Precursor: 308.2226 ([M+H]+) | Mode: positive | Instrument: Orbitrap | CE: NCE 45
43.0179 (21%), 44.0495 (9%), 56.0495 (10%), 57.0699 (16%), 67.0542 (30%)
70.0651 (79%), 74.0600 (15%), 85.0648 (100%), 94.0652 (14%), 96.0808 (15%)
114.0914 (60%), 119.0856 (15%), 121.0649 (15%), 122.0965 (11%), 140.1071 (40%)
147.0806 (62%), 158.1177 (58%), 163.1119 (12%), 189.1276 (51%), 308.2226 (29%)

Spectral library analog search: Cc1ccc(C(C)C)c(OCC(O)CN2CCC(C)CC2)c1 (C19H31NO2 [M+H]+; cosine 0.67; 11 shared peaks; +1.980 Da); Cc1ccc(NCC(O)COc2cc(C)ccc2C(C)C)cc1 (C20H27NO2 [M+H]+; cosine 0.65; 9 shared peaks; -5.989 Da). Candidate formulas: C11H29N7OS (-0.3 ppm), C15H30FNO4 (-1.8 ppm), C18H29NO3 (+1.9 ppm), C13H30ClN5O (+4.7 ppm); 5 CHNOPSFCl formulas within 5 ppm. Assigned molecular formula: C18H29NO3. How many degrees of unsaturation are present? 5. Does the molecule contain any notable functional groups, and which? alcohol; secondary amine; benzene ring. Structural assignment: C(Oc1cc(C)ccc1C(C)C)C(O)CNCC1CCCO1.
